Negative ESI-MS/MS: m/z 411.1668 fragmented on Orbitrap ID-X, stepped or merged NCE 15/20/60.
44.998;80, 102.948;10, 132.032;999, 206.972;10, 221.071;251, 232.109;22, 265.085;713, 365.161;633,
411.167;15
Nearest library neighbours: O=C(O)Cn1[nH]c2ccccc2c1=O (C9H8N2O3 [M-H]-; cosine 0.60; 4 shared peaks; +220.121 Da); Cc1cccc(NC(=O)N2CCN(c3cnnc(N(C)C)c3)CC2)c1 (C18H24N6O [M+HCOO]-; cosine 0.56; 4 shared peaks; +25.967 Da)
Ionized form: [M+HCOO]-
What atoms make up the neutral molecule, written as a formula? C20H22N4O3
Tentative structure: O=C(NCc1ccccc1)Nc1ccc2onc(CN3CCOCC3)c2c1
